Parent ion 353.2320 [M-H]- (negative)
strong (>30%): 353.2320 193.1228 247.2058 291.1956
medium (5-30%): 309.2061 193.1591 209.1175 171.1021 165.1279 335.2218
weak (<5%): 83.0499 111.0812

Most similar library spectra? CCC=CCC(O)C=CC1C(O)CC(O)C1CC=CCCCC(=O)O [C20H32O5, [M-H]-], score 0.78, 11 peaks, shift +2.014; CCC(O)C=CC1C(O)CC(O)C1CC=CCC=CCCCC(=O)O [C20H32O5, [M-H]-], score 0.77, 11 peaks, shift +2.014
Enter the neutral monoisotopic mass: 354.2406
Suggest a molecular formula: C20H34O5
Which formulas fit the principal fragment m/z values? 309.2061 C18H29O4-, 291.1956 C18H27O3-, 247.2058 C17H27O-, 209.1175 C12H17O3-, 193.1591 C13H21O-, 193.1228 C12H17O2-, 171.1021 C9H15O3-, 165.1279 C11H17O-
Which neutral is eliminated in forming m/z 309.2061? C2H4O
Compound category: Fatty Acyls / Eicosanoids
Annotated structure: OC(=O)CCCC=CCC1C(O)CC(O)C1C=CC(O)CCCCC
Exam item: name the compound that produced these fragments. (Z)-7-[(1R,3R,5S)-3,5-dihydroxy-2-[(E,3S)-3-hydroxyoct-1-enyl]cyclopentyl]hept-5-enoic acid
Detected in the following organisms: Larix sibirica, Homo sapiens, among others
Instrument: Orbitrap ID-X, MSn scans merged into one pseudo-MS2
CE: merged NCE 20/30/40/60
